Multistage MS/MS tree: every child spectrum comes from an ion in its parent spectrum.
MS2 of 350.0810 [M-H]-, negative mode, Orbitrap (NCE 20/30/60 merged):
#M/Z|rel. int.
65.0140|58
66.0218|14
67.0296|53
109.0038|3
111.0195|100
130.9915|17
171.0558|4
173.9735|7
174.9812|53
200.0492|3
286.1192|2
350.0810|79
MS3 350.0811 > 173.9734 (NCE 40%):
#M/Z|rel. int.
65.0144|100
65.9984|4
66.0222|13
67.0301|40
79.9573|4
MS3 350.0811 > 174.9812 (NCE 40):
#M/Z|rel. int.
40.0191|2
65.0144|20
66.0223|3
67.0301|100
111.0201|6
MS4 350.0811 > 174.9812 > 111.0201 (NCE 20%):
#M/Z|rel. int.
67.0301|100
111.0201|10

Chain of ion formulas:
C15H16N3O5S- -(C11H14NO)-> C4H2N2O4S-
C15H16N3O5S- -(C11H13NO)-> C4H3N2O4S- -(O2S)-> C4H3N2O2-
formula	C15H17N3O5S
smiles	S(=O)(=O)(c1[nH]ncc1C(=O)O)N(Cc1ccccc1OC)C1CC1
